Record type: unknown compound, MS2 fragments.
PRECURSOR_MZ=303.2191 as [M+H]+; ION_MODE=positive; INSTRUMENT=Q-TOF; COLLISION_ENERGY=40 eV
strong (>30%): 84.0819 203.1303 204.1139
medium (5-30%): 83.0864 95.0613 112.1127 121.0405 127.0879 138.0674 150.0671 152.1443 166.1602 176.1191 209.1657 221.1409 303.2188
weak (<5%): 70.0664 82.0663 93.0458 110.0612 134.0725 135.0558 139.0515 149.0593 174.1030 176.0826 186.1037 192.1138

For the [M+H]+ case the neutral comes to 303.2191 - 1.0073 = 302.2118 Da.
Got 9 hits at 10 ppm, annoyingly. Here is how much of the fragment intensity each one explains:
C14H27FN4O2 +0.1 ppm, 33%
C15H31N2O2P -1.6 ppm, 40%
C17H26N4O +3.8 ppm, 100%
C14H30N4OS -7.3 ppm, 33%
C10H23FN10 +8.9 ppm, 75%
Peak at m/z 138.0674: consistent with C6H8N3O+ from C17H26N4O, impossible for C10H23FN10.
Consensus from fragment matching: C17H26N4O (+3.8 ppm error, RDBE 7).
Peak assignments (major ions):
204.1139 C11H14N3O+, loss of C6H13N
203.1303 C11H15N4+, loss of C6H12O
166.1602 C11H20N+, loss of C6H7N3O
152.1443 C10H18N+, loss of C7H9N3O
138.0674 C6H8N3O+, loss of C11H19N
121.0405 C6H5N2O+, loss of C11H22N2
84.0819 C5H10N+, loss of C12H17N3O
Parts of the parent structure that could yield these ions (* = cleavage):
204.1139 *CCCC(*)CNC(=O)c1ccc(C)nn1
166.1602 *CC1CCCN1C1CCCCC1
152.1443 *C1CCCN1C1CCCCC1
138.0674 *NC(=O)c1ccc(C)nn1
Compound: Cc1ccc(C(=O)NCC2CCCN2C2CCCCC2)nn1; Formula: C17H26N4O
